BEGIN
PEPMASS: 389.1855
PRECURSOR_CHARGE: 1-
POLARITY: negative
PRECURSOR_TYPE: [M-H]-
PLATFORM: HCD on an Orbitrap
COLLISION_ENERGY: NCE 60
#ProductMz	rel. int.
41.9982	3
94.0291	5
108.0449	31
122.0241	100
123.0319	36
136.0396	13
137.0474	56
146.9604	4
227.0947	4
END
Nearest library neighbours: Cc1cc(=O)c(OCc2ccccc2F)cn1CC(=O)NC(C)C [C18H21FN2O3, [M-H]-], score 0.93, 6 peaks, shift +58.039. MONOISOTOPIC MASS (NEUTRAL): 390.1943. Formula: C24H26N2O3. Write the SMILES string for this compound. Cc1ccc(COc2cn(CC(=O)NCCc3ccccc3)c(C)cc2=O)cc1.
